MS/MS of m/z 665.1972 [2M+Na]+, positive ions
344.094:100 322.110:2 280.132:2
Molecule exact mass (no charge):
321.1035
Q: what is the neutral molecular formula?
C16H19NO4S
What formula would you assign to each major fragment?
344.094 C16H19NNaO4S+
Annotation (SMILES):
O=S(=O)(CC1CCCCO1)Nc1cccc2cccc(O)c12
Which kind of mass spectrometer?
Bruker timsTOF Pro 2
Which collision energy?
20 eV
Collision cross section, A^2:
252.9
